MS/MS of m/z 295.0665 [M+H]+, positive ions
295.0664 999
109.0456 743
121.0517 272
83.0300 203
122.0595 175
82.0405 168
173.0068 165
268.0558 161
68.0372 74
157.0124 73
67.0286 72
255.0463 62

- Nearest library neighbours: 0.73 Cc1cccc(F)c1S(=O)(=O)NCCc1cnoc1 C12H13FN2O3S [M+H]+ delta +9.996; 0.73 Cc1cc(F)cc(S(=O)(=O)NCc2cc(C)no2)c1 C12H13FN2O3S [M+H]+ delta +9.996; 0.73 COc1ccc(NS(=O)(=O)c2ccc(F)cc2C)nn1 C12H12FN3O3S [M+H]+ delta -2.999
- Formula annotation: C12H11FN4O2S
- Product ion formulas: 173.0068 C7H6FO2S+, 109.0456 C7H6F+, 82.0405 C3H4N3+
- Assigned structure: n1cc(NS(=O)(=O)c2cc(C)cc(F)c2)cn1CC#N
- Instrument: Bruker timsTOF Pro 2
- Collision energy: stepped 20/40/60 eV
- CCS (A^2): 173.1
